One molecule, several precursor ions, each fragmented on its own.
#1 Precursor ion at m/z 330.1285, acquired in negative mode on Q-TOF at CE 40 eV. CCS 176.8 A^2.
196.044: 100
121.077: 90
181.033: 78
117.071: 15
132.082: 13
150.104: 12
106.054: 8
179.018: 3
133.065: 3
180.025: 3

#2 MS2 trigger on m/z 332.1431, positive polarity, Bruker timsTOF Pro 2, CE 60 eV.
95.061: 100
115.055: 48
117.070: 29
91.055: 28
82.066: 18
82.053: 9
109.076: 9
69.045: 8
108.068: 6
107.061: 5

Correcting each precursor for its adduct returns 331.1358 from 330.1285 as [M-H]-; 331.1358 from 332.1431 as [M+H]+.
MolecularFormula: C17H21N3O2S. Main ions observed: from the [M-H]- precursor, 196.044 C9H10NO2S-; 181.033 C9H9O2S-; 150.104 C8H12N3-; 121.077 C7H9N2-; 117.071 C9H9-. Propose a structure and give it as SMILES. O=S(=O)(c1ccc2c(c1)CCC2)N1CCC(c2ncc[nH]2)CC1. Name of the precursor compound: 1-(2,3-dihydro-1H-indene-5-sulfonyl)-4-(1H-imidazol-2-yl)piperidine.
